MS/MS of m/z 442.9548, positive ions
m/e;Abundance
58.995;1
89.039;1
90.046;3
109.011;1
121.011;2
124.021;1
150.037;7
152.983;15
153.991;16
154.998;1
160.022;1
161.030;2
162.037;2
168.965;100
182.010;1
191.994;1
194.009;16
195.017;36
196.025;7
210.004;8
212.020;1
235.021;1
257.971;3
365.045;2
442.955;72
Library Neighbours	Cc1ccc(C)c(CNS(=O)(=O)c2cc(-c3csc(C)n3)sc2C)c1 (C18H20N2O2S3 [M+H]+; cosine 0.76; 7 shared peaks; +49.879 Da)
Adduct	[M+H]+
Formula	C16H15BrN2O2S3
Smiles	Cc1nc(-c2cc(S(=O)(=O)NCc3ccc(Br)cc3)c(C)s2)cs1
Instrument	Orbitrap ID-X
Collision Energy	NCE 20/45/60 merged
